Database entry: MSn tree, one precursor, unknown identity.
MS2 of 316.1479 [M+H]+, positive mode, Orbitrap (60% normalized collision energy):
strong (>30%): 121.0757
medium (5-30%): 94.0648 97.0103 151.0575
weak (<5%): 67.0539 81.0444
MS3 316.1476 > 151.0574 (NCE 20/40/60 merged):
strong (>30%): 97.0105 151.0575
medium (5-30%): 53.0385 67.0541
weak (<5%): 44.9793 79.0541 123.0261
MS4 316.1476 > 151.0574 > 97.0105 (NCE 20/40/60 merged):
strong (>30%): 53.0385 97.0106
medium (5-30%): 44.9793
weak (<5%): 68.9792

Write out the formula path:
C17H22N3OS+ -(C8H11N3O)-> C9H11S+ -(C4H6)-> C5H5S+
{"formula": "C17H21N3OS", "smiles": "O=C(NC1CCn2nccc2C1)C1(c2cccs2)CCCC1"}
